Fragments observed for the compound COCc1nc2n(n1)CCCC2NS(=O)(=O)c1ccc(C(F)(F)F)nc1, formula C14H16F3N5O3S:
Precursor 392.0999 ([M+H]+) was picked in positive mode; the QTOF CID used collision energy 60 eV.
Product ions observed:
m=83.048 i=32; m=96.056 i=13; m=97.063 i=10; m=143.042 i=9; m=149.083 i=31; m=150.091 i=100; m=154.078 i=15
CCS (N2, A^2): 186.4
